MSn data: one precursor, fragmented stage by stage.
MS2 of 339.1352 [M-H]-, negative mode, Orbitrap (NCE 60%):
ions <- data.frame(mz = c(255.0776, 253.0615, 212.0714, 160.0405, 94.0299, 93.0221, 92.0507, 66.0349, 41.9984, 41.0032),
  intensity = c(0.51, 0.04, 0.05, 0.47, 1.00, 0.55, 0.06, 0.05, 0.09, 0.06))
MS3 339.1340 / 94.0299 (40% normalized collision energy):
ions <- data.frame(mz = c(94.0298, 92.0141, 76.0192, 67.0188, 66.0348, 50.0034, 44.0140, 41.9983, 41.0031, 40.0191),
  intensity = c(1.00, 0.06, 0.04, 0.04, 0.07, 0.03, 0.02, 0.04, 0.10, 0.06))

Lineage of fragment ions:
C19H19N2O4-, minus C14H15NO3 gives C5H4NO-
Give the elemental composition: C19H20N2O4
2D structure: C1COCCC1Oc1cc(C(=O)Nc2ccc(C(C)=O)cc2)ccn1
